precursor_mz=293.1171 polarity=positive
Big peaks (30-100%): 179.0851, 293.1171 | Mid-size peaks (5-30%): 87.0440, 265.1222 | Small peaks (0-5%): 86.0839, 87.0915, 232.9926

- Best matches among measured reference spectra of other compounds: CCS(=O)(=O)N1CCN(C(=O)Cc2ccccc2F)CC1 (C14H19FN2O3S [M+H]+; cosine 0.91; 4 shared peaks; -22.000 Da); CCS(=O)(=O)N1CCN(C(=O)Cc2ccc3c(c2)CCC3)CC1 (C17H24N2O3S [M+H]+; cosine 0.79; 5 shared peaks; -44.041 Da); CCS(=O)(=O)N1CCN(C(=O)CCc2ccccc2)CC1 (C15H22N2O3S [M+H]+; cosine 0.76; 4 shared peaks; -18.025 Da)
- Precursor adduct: [M+H]+
- Possible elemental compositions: C6H19Cl2FN8 (+1.5 ppm), C11H20N2O5S (+1.8 ppm), C14H19F3OS (-3.6 ppm); 20 CHNOPSFCl formulas within 5 ppm
- Proposed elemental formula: C11H20N2O5S
- Structure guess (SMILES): CCS(=O)(=O)N1CCN(C(=O)C2COCCO2)CC1
- Which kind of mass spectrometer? Orbitrap ID-X
- Energy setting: NCE 20%
